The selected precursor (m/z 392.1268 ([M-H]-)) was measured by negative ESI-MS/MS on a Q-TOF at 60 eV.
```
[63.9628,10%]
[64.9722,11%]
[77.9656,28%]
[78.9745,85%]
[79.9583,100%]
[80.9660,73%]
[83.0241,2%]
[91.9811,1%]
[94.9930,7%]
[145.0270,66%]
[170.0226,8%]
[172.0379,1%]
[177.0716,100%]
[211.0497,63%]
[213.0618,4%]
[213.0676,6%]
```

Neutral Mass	393.1334
Candidate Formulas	C16H22F3N3O3S (+1.7 ppm), C12H25ClFN3O8 (+6.8 ppm), C12H24ClF3N5O2P (+8.3 ppm); 134 CHNOPSFCl formulas within 10 ppm
Formula	C16H22F3N3O3S
Rdbe	6
Smiles	CC1CCN(S(=O)(=O)NCCNC(=O)c2ccc(C(F)(F)F)cc2)CC1
Name	N-(2-{[(4-methylpiperidin-1-yl)sulfonyl]amino}ethyl)-4-(trifluoromethyl)benzamide
